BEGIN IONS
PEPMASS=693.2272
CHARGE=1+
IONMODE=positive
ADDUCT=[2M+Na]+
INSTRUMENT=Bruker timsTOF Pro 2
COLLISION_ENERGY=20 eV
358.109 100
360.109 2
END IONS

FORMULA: C17H21NO4S
FRAGMENTS: 358.109 C17H21NNaO4S+
